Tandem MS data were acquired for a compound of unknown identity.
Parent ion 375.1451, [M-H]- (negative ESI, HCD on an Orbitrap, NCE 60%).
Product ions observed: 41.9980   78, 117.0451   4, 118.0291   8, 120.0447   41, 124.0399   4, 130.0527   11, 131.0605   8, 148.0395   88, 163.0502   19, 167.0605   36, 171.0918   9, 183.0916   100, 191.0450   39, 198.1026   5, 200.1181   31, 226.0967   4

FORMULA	C21H20N4O3
SMILES	c1cccc2nc(C3CCCCN3C(=O)c3ccc4c(c3)NC(=O)CO4)[nH]c12
NAME	[2-(1H-benzimidazol-2-yl)piperidin-1-yl](3-hydroxy-2H-1,4-benzoxazin-6-yl)methanone
